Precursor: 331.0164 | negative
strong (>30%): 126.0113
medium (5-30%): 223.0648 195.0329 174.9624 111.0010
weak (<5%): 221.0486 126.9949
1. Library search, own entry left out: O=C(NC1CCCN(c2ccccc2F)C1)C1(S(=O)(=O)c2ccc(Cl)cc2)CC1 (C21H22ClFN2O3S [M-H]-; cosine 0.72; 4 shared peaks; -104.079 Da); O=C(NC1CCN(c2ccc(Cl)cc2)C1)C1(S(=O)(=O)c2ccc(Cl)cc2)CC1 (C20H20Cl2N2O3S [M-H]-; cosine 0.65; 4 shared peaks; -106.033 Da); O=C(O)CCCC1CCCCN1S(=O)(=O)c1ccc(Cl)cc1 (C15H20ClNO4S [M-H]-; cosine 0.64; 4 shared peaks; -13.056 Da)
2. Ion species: [M-H]-
3. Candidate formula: C12H13ClN2O5S
4. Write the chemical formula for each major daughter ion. 174.9624 C6H4ClO2S-; 111.0010 C6H4Cl-
5. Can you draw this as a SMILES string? NC(=O)C1CCCN1S(=O)(=O)c1ccc(C(=O)O)c(Cl)c1
6. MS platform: Bruker timsTOF Pro 2
7. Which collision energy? 40 eV
8. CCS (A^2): 173.7
